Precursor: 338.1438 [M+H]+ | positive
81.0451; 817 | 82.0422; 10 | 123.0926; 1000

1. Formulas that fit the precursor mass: C17H21ClFN3O (+2.4 ppm), C15H17F2N5O2 (+4.4 ppm), C14H19N5O5 (-6.2 ppm), C11H24N5O3PS (+8.2 ppm), C10H20FN7O3S (+9.7 ppm); 49 CHNOPSFCl formulas within 10 ppm
2. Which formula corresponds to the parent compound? C17H21ClFN3O
3. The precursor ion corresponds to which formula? C17H22ClFN3O+
4. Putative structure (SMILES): Fc1ccc(C2CN(Cc3cnn(C(C)C)c3)CCO2)cc1Cl
5. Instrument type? Bruker timsTOF Pro 2
6. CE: stepped 20/40/60 eV
7. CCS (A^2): 186.0
